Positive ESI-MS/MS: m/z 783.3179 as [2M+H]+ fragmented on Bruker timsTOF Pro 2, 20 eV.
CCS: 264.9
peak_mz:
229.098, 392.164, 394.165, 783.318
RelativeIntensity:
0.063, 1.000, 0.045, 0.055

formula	C19H25N3O4S
fragments	392.164 C19H26N3O4S+, 229.098 C13H13N2O2+
rdbe	9
smiles	CC1CN(C(=O)c2ccc3c(c2)[nH]c(=O)n3C2CCCC2)CCS(=O)(=O)C1
